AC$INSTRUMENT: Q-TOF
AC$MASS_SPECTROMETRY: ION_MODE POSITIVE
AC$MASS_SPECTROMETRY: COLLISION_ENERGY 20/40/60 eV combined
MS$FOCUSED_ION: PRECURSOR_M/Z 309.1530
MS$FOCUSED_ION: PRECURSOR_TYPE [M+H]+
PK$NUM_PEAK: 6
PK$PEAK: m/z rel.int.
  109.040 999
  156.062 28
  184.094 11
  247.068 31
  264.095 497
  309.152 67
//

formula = C15H18F2N4O
smiles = Cc1cc(C(=O)NCC(c2c(F)cccc2F)N(C)C)[nH]n1
name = N-[2-(2,6-difluorophenyl)-2-(dimethylamino)ethyl]-3-methyl-1H-pyrazole-5-carboxamide
